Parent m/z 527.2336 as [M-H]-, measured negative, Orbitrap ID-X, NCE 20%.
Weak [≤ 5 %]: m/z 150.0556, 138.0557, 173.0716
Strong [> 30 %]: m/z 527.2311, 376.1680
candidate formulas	C27H36N4O5S (+0.4 ppm), C26H38ClFN2O6 (+1.2 ppm), C15H39F2N8O6PS (-1.9 ppm), C28H43ClFO2PS (+2.8 ppm), C32H39ClF2S (-3.8 ppm); 167 CHNOPSFCl formulas within 5 ppm
formula	C27H36N4O5S
class	Indolecarboxylic acids and derivatives
smiles	CCS(=O)(=O)N1CCC(C(C)n2c(C)c(C(=O)NCc3c(OC)cc(C)[nH]c3=O)c3ccccc32)CC1
